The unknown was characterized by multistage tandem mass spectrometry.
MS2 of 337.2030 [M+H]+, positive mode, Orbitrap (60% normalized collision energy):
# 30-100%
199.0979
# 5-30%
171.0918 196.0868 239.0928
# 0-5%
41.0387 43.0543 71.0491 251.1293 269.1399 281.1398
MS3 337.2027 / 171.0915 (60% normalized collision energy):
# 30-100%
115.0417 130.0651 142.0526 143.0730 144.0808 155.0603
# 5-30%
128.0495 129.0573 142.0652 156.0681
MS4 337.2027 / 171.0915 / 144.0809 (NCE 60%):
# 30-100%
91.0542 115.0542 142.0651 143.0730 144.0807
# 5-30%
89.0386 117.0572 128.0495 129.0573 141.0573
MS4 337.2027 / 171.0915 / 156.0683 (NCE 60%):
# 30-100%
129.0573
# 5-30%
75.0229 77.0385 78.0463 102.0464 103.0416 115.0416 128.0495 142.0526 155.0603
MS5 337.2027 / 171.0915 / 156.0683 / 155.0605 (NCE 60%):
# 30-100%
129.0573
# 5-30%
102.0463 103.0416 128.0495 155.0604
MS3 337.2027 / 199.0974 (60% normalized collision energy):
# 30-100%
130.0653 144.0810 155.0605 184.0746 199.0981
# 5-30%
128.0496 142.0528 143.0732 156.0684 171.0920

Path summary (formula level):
C20H25N4O+, minus C9H14N2O gives C11H11N2+, minus CHN gives C10H10N+
C20H25N4O+, minus C9H14N2O gives C11H11N2+, minus CH3 gives C10H8N2+, minus H gives C10H7N2+
C20H25N4O+, minus C9H14O gives C11H11N4+
1. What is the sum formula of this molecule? C20H24N4O
2. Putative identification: N-cyclopentyl-7-methyl-3-(5-propyl-1,2,4-oxadiazol-3-yl)quinolin-2-amine
3. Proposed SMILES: CCCc1nc(-c2cc3ccc(C)cc3nc2NC2CCCC2)no1
